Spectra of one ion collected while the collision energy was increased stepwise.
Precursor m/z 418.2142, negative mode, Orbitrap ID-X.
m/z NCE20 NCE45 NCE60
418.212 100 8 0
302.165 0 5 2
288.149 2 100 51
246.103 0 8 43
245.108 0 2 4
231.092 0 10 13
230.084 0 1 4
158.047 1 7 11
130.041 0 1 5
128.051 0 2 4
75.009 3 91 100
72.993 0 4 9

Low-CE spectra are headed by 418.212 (C25H28N3O3-); high-CE spectra are headed by 75.009 (C2H3O3-).
Precursor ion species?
[M-H]-
Annotate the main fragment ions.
288.149 C19H18N3-; 246.103 C16H12N3-; 231.092 C16H11N2-; 75.009 C2H3O3-
Which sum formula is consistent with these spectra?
C25H29N3O3
Structural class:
Organonitrogen compounds / Amines
Which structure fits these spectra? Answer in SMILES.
CC(C)N(CCCCOCC(=O)O)c1cnc(-c2ccccc2)c(-c2ccccc2)n1
